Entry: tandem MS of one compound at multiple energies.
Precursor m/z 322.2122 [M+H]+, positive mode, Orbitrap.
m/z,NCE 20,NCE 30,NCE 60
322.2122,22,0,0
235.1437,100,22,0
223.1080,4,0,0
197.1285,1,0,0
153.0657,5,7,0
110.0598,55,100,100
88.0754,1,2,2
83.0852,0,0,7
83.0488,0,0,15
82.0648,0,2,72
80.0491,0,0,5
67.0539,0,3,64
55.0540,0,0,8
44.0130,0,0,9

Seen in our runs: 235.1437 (C13H19N2O2+) tops the low-energy scan, 110.0598 (C6H8NO+) tops the high-energy scan.
- Neutral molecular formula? C17H27N3O3
- Please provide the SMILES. O=C(NCC(c1ccco1)N1CCOCC1)NC1CCCCC1
